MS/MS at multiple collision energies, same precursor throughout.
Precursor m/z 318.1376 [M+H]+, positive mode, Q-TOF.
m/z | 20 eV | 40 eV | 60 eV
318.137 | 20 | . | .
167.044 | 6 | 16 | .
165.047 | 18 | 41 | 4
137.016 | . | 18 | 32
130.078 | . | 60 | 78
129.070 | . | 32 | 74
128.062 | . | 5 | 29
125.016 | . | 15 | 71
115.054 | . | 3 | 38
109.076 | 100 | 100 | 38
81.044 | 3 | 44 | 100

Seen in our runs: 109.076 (C6H9N2+) tops the low-energy scan, 81.044 (C4H5N2+) tops the high-energy scan.
{"formula": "C17H20ClN3O", "smiles": "CCn1ccc(CNC(=O)C2(c3cccc(Cl)c3)CCC2)n1"}
